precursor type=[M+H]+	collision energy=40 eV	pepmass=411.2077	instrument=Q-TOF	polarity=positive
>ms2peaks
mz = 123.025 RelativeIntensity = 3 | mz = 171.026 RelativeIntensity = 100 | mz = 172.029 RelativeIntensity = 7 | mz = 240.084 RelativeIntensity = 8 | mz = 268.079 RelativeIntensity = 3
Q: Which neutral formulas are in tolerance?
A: C17H27FN8OS (-2.0 ppm), C21H28F2N2O4 (-3.1 ppm), C17H24F2N8O2 (+3.4 ppm), C13H29F3N4O7 (+3.9 ppm), C22H32FO4P (-4.4 ppm); 99 CHNOPSFCl formulas within 10 ppm
Q: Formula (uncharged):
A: C21H28F2N2O4
Q: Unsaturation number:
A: 8
Q: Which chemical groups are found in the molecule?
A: amide, alcohol, benzene ring, piperidine, pyrrolidine
Q: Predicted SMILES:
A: O=C(C1CCCN1C(=O)c1ccccc1OC(F)F)N1CCC(CCCO)CC1
